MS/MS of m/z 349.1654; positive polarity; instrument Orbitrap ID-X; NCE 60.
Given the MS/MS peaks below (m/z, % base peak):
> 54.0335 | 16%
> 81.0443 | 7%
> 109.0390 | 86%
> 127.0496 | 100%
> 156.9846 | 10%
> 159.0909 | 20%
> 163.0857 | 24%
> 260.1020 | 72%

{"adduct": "[M+H]+", "neutral_mass": "348.1586", "precursor_ion": "C20H21N4O2+", "fragments": "109.0390 C5H5N2O+, 81.0443 C4H5N2+", "formula": "C20H20N4O2", "rdbe": "13", "groups": "amide, benzene ring, pyrazole", "smiles": "Cc1ccc(NC(=O)c2cc(C(=O)Nc3ccc(C)cc3)n(C)n2)cc1"}
